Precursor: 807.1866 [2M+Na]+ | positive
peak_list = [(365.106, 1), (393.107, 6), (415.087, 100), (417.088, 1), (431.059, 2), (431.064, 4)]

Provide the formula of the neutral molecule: C19H15F3N2O4. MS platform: Bruker timsTOF Pro 2. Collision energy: 20/40/60 eV combined. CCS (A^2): 262.2.
